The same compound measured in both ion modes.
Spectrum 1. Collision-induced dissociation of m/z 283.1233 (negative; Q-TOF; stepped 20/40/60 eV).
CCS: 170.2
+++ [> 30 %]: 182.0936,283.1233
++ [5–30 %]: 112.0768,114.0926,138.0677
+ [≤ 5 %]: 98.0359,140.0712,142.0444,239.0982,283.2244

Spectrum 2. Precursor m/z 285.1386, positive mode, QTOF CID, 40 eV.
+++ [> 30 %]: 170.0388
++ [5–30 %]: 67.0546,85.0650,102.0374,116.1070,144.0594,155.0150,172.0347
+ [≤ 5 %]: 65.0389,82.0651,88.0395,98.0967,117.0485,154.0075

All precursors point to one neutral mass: 284.1306 from 283.1233 as [M-H]-, 284.1313 from 285.1386 as [M+H]+.
formula: C12H20N4O2S
fragments: from the [M-H]- precursor, 142.0444 C5H8N3S-, 114.0926 C6H12NO-, 112.0768 C6H10NO-
smiles: CC(C)c1nsc(NC(=O)N(C)CC2CC(O)C2)n1
name: 3-methyl-1-[3-(propan-2-yl)-1,2,4-thiadiazol-5-yl]-3-{[(1s,3s)-3-hydroxycyclobutyl]methyl}urea
